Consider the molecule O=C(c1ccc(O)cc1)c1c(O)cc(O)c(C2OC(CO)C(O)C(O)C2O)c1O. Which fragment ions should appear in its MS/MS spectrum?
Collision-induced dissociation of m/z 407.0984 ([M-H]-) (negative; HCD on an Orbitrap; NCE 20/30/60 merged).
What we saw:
> 30 % at m/z 287.055.
5–30 % at m/z 317.065; 93.035; 125.025; 161.025; 245.045; 117.035; 151.004; 97.030; 193.014; 121.030; 165.019.
